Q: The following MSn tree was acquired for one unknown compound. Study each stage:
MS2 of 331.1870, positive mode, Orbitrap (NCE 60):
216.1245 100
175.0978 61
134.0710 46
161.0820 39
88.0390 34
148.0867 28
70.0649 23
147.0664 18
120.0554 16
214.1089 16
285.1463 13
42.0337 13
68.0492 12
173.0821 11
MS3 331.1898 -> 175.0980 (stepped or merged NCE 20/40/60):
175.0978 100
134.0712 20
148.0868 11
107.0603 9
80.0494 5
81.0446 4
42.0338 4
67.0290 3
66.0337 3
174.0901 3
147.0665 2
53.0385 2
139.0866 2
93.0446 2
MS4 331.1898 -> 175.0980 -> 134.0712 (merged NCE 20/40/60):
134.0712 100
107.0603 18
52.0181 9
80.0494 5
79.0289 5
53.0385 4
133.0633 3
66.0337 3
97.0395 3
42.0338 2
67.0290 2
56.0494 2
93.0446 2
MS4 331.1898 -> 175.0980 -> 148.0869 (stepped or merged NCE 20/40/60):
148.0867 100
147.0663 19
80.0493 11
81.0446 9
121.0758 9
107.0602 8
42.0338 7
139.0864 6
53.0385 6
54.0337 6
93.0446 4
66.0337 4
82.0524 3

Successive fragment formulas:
C16H23N6O2+ -(C7H12N2O2)-> C9H11N4+ -(C2H3N)-> C7H8N3+
C16H23N6O2+ -(C7H12N2O2)-> C9H11N4+ -(CHN)-> C8H10N3+
1. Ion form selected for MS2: [M+H]+
2. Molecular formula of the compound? C16H22N6O2
3. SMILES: Cc1cc(C)n(-c2nccnc2N2CCN(C(=O)OCC)CC2)n1
